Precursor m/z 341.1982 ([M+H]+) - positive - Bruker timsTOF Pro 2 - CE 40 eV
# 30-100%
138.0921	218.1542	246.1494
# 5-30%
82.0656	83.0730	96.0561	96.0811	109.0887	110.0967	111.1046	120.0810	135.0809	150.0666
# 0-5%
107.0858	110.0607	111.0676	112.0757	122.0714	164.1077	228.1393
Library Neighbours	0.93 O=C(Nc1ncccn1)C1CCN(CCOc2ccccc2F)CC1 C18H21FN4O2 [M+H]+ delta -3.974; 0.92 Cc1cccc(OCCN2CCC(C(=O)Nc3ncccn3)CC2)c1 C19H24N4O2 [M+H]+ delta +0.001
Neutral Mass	340.1899
Candidate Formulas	C16H33FO2S2 (+0.9 ppm), C19H24N4O2 (+2.9 ppm), C13H26F2N4O4 (-3.8 ppm), C16H28ClF3N2 (+4.7 ppm), C16H28N4O2S (-7.0 ppm); 36 CHNOPSFCl formulas within 10 ppm
Formula	C19H24N4O2
Fragments	246.1494 C15H20NO2+, 218.1542 C14H20NO+, 138.0921 C8H12NO+
Groups	amide; tertiary amine; benzene ring; piperidine; pyrimidine
Smiles	Cc1ccc(OCCN2CCC(C(=O)Nc3ncccn3)CC2)cc1
